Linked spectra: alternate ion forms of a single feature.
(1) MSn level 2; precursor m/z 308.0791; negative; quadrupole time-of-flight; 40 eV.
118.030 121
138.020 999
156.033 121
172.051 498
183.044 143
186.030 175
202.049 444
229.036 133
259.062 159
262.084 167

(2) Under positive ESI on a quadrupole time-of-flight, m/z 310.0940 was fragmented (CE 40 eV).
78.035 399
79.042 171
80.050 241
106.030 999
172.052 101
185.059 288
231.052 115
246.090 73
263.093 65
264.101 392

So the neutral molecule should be 309.0864 from 308.0791 as [M-H]-, 309.0867 from 310.0940 as [M+H]+.
Composition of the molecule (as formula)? C15H11N5O3. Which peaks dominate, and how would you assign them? from the [M+H]+ precursor, 264.101 C15H12N4O+, 106.030 C6H4NO+, 80.050 C5H6N+, 79.042 C5H5N+, 78.035 C5H4N+. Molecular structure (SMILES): O=C(Nc1ccnn1-c1ccc([N+](=O)[O-])cc1)c1cccnc1.
